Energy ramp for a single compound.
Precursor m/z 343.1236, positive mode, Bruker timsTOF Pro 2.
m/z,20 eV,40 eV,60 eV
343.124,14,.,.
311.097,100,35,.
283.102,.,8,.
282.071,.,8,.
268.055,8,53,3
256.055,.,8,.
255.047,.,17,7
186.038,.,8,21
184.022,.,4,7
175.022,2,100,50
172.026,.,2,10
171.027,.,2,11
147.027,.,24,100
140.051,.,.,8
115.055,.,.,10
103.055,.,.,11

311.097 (C16H15N4OS+) dominates at low energy and 147.027 (C9H7S+) at high energy.
Precursor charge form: [M+H]+
What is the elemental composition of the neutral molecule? C17H18N4O2S
Can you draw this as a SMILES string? COCc1c(C(=O)N2CCn3c(C)nnc3C2)sc2ccccc12
